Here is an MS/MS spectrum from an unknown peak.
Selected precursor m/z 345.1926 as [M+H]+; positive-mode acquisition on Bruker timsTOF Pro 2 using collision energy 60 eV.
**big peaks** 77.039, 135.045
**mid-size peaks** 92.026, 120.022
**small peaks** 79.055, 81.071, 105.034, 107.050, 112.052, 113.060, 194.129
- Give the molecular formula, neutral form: C18H24N4O3
- Inferred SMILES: COc1ccccc1C(=O)NC1CCCCC1Cc1n[nH]c(=O)n1C
